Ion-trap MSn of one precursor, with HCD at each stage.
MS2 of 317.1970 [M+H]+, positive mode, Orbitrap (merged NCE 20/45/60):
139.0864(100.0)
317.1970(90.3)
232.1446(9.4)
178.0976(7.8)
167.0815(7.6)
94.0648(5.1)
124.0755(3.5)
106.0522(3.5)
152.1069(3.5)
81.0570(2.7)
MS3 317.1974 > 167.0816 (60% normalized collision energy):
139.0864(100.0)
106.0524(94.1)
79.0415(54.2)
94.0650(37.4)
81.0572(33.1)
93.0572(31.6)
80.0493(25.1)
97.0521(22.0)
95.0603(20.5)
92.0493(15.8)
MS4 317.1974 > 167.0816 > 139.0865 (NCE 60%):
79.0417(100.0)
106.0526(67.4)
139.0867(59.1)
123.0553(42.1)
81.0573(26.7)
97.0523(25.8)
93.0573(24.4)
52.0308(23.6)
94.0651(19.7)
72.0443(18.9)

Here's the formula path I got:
C17H25N4O2+ -(C9H14N2)-> C8H11N2O2+ -(CO)-> C7H11N2O+
1. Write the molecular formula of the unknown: C17H24N4O2
2. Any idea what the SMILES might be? CN(C)c1ccnc(C(=O)N2CCC(N3CCCC3=O)CC2)c1
